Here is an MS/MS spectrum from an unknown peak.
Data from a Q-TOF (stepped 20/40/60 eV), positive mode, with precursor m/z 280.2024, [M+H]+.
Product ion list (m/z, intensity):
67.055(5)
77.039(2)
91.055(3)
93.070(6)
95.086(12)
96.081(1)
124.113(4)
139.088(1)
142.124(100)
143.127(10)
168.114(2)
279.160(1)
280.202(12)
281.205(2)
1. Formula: C15H25N3O2
2. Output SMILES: OCC1CCCCC1NCc1nc(C2CCCC2)no1
